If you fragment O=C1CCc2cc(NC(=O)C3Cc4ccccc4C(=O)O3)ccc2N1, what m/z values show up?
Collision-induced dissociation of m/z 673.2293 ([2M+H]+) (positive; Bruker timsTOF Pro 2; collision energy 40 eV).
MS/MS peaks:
big peaks, 30-100%: 337.1190 [C19H17N2O4+]
mid-size peaks, 5-30%: 131.0498 [C9H7O+] / 147.0452 [C9H7O2+] / 163.0887 / 291.1115 [C18H15N2O2+]
small peaks, 0-5%: 189.0654 [C10H9N2O2+]
CCS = 279.3
